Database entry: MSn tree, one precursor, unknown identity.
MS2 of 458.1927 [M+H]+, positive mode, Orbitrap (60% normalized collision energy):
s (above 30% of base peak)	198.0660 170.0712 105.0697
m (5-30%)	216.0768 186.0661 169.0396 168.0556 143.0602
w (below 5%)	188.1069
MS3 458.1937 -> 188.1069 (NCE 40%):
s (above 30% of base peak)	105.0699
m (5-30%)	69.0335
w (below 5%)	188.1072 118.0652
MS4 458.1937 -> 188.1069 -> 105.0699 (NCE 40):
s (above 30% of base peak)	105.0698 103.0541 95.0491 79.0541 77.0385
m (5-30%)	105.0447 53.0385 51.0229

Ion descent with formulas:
C24H24N7O3+ -(C12H10N6O2)-> C12H14NO+ -(C4H5NO)-> C8H9+
formula	C24H23N7O3
smiles	O=C(Cn1cnc2c(nnn2-c2ccccc2)c1=O)NCc1ccccc1CN1CCCC1=O
